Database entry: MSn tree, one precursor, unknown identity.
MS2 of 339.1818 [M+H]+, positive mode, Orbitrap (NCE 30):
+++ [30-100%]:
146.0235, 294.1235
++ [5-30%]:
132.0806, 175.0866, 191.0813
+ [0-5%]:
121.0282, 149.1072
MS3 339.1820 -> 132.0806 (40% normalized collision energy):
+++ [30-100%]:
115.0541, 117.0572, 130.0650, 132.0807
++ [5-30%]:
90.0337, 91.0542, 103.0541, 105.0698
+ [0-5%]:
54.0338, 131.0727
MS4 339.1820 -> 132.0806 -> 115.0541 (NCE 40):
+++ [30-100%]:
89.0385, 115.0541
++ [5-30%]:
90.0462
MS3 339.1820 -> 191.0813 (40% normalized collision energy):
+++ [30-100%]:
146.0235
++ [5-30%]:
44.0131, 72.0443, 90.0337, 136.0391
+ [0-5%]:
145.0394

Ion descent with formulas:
C19H23N4O2+ -(C10H13N3O2)-> C9H10N+ -(H3N)-> C9H7+
C19H23N4O2+ -(C9H12N2)-> C10H11N2O2+
Question: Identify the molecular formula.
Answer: C19H22N4O2
Question: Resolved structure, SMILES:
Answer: CCNC(=O)c1ccc(NC(=O)N2CCCC2c2cccnc2)cc1
